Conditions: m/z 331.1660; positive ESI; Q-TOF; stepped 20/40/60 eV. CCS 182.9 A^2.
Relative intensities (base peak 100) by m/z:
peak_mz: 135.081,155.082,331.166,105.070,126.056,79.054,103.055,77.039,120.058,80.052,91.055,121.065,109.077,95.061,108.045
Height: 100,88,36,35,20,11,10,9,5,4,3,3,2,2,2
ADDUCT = [M+H]+
DIAGNOSTIC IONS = 91.055 = benzyl/tropylium, 77.039 = phenyl
FORMULA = C18H22N2O4
RDBE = 9
GROUPS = amide, alcohol, methoxy, benzene ring
NAME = 1-{3-[5-(hydroxymethyl)-1,2-oxazol-3-yl]azetidin-1-yl}-3-(2-methoxyphenyl)butan-1-one
SMILES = c1cccc(C(C)CC(=O)N2CC(c3cc(CO)on3)C2)c1OC
